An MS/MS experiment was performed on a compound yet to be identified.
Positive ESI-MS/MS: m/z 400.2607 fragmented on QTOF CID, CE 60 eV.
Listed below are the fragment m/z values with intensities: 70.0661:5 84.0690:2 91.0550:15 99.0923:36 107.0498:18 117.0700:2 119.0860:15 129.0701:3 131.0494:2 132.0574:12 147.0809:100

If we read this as [M+H]+, the neutral should be 400.2607 - 1.0073 = 399.2534 Da.
Of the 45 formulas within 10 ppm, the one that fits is C23H33N3O3 (+3.1 ppm, RDBE 9).
Going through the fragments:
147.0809 C10H11O+, loss of C13H23N3O2
132.0574 C7H6N3+, loss of C16H28O3
119.0860 C9H11+, loss of C14H23N3O3
107.0498 C7H7O+, loss of C16H27N3O2
99.0923 C5H11N2+, loss of C18H23NO3
91.0550 C7H7+, loss of C16H27N3O3; benzyl/tropylium
70.0661 C4H8N+, loss of C19H26N2O3
Rough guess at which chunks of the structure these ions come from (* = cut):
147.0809 *C1CCCc2c(O)cccc21
107.0498 *Cc1c(*)cccc1O
99.0923 *CN1CCN(*)CC1
Annotated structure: N-cyclohexyl-2-[4-(5-hydroxy-1,2,3,4-tetrahydronaphthalene-1-carbonyl)piperazin-1-yl]acetamide (C23H33N3O3), O=C(CN1CCN(C(=O)C2CCCc3c(O)cccc32)CC1)NC1CCCCC1
